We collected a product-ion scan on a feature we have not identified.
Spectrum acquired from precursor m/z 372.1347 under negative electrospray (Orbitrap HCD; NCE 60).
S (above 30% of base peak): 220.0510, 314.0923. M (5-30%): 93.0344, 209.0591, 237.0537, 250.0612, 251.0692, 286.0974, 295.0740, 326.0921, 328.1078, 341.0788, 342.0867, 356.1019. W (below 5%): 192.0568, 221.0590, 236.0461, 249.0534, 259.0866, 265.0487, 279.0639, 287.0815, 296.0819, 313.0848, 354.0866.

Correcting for [M-H]-, the parent compound comes out at 372.1347 + 1.0073 = 373.1420 Da.
Accurate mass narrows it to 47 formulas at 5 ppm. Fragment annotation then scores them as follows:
C12H17F2N9O3 -0.7 ppm, 100%
C22H19N3O3 -1.8 ppm, 100%
C13H21FN7O3P -2.1 ppm, 100%
C15H24F4NO3P -2.7 ppm, 100%
Candidate C22H19N3O3 preferred (-1.8 ppm, RDBE 15); candidates such as C12H17F2N9O3 achieve the same coverage only with more heteroatom kinds.
Fragments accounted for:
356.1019 C21H14N3O3-, loss of CH4
342.0867 C20H12N3O3-, loss of C2H6
328.1078 C20H14N3O2-, loss of C2H4O
326.0921 C20H12N3O2-, loss of C2H6O
314.0923 C19H12N3O2-, loss of C3H6O
250.0612 C14H8N3O2-, loss of C8H10O
93.0344 C6H5O-, loss of C16H13N3O2
Assign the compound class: Diphenylethers
With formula C22H19N3O3, the structure that explains the spectrum is c12cc(OC)c(OC)cc1ncnc2Nc1ccc(Oc2ccccc2)cc1.
